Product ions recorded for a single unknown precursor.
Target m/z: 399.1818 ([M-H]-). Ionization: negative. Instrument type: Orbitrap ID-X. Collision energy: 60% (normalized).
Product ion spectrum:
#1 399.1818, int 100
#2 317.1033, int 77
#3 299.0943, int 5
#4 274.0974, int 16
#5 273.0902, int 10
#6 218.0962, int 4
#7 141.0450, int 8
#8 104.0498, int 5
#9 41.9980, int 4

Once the [M-H]- adduct is accounted for, M = 399.1818 + 1.0073 = 400.1891 Da.
Entry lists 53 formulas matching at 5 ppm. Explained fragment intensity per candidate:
C14H22F2N10O2 -1.1 ppm, 100%
C24H24N4O2 -2.1 ppm, 100%
C15H26FN8O2P -2.4 ppm, 96%
Rather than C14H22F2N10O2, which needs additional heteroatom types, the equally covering C24H24N4O2 is selected (-2.1 ppm, RDBE 15).
Major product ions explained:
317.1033 C18H13N4O2-, loss of C6H10
274.0974 C17H12N3O-, loss of C7H11NO
41.9980 CNO-, loss of C23H23N3O; cyanate
Substructures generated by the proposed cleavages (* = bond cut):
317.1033 *NC(=O)c1ccc2ncc3c(=O)n(-c4ccc(C)cc4)[nH]c3c2c1
274.0974 *c1ccc2ncc3c(=O)n(-c4ccc(C)cc4)[nH]c3c2c1
Spectrum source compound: Cc1ccc(-n2[nH]c3c(cnc4ccc(C(=O)NC5CCCCC5)cc43)c2=O)cc1, C24H24N4O2.
